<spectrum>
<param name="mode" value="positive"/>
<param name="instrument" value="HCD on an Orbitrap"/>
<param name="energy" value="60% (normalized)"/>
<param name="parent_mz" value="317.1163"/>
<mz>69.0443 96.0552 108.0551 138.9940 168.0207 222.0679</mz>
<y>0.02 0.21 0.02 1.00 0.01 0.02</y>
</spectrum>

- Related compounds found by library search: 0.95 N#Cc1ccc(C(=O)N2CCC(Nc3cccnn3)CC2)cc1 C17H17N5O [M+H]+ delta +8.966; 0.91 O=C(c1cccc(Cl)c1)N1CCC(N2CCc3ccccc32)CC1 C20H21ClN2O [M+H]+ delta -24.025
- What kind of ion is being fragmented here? [M+H]+
- MolecularFormula: C16H17ClN4O
- Proposed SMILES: O=C(c1ccccc1Cl)N1CCC(Nc2ccncn2)CC1
